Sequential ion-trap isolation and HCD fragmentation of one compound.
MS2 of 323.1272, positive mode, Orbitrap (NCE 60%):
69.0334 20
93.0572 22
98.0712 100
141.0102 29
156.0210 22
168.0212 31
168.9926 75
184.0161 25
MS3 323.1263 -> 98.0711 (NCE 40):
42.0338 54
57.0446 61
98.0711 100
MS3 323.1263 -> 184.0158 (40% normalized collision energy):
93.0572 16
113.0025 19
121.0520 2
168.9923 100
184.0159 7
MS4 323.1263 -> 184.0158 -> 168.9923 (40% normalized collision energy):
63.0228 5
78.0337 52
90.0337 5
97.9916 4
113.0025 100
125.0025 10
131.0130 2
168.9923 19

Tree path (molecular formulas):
C15H20ClN4O2+ -(C11H12ClNO2)-> C4H8N3+
C15H20ClN4O2+ -(C7H13N3)-> C8H7ClNO2+ -(CH3)-> C7H4ClNO2+
{"adduct": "[M+H]+", "formula": "C15H19ClN4O2", "smiles": "COc1ccc(Cl)cc1NC(=O)C(C)Cn1nc(C)nc1C"}
